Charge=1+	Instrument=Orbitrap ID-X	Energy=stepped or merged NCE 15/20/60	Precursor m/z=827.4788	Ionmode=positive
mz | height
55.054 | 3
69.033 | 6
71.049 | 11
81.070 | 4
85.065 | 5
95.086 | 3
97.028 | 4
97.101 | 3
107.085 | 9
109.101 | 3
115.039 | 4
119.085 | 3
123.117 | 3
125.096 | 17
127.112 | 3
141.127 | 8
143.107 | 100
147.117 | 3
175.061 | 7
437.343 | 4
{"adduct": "[M+H]+", "formula": "C43H70O15", "fragments": "143.107 C8H15O2+; 125.096 C8H13O+; 71.049 C4H7O+", "rdbe": "9", "smiles": "CC(=O)OC1C(O)COC(OC2CCC34CC35CCC3(C)C(C6(C)CCC(C(C)(C)O)O6)C(O)CC3(C)C5CC(OC3OC(CO)C(O)C(O)C3O)C4C2(C)C)C1O", "name": "Isoastragaloside II", "main_family": "Fabaceae"}
